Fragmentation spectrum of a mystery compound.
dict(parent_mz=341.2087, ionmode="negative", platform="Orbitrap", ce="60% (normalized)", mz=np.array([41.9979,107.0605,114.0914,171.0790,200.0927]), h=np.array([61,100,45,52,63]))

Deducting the [M-H]- adduct from the precursor gives 341.2087 + 1.0073 = 342.2160 Da.
Q: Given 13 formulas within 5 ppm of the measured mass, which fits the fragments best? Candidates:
C10H30N8O3S -0.5 ppm, 49%
C17H30N2O5 +1.5 ppm, 64%
C18H26N6O -2.4 ppm, 100%
Given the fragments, C18H26N6O is the most plausible formula (-2.4 ppm; RDBE 9).
Assign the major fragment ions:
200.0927 C10H10N5-, loss of C8H15NO
114.0914 C6H12NO-, loss of C12H13N5
107.0605 C6H7N2-, loss of C12H18N4O
41.9979 CNO-, loss of C17H25N5; cyanate
Putative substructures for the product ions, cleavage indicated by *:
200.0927 *Nc1ccc(Nc2cccc(C)n2)nn1
114.0914 *NC(=O)C(CC)CC
107.0605 *Nc1cccc(C)n1
It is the C18H26N6O compound drawn as CCC(CC)C(=O)NCCNc1ccc(Nc2cccc(C)n2)nn1.
